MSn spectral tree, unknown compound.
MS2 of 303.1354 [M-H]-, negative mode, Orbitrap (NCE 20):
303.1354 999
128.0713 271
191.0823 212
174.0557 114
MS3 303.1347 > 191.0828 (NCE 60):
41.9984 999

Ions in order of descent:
C16H19N2O4- -(C6H8O2)-> C10H11N2O2-
1. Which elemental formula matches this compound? C16H20N2O4
2. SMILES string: Cc1cccc(C(=O)NCC(=O)NCC2(C(=O)O)CCC2)c1
